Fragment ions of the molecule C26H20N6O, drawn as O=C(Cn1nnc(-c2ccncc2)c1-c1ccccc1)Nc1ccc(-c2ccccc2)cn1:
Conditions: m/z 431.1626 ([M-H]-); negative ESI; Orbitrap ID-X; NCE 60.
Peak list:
- large (above 30% of base peak): 221.0825; 169.0767; 118.0407; 104.0502; 90.0345; 117.0455
- medium (5-30%): 205.0763; 129.0455; 204.0686; 180.0812; 102.0346; 196.0762; 89.0392; 207.0923; 154.0659; 103.0298
